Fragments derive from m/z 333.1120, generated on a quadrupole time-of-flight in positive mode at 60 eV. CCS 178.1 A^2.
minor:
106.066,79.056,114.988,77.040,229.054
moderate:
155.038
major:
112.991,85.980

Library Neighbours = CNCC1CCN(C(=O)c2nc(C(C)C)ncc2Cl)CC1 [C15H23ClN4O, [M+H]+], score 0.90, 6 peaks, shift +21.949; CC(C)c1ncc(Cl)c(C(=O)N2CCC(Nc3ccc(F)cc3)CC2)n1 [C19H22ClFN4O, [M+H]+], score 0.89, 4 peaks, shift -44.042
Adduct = [M+H]+
Neutral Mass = 332.1040
Formula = C16H17ClN4O2
Precursor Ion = C16H18ClN4O2+
Fragments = 155.038 C7H8ClN2+; 112.991 C4H2ClN2+; 106.066 C7H8N+; 79.056 C6H7+
Name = 2-{[5-chloro-2-(propan-2-yl)pyrimidin-4-yl]formamido}-2-phenylacetamide
Smiles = CC(C)c1ncc(Cl)c(C(=O)NC(C(N)=O)c2ccccc2)n1
